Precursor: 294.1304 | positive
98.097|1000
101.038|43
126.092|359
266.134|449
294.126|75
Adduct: [M+H-NH3]+
Neutral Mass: 310.1493
Formula: C16H20F2N2O2
Smiles: CC1CCC(C(N)=O)CN1C(=O)CCc1cccc(F)c1F
Instrument: Bruker timsTOF Pro 2
Collision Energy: 20 eV
Ccs: 156.9
